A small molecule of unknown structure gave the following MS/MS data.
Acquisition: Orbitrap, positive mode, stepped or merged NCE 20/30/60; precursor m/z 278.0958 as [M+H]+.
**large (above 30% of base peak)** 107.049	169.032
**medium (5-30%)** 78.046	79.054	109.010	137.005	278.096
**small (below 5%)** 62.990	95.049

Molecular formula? C13H15N3O2S. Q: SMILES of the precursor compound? c1c(C2CC2)nnn1Cc1ccccc1S(C)(=O)=O.
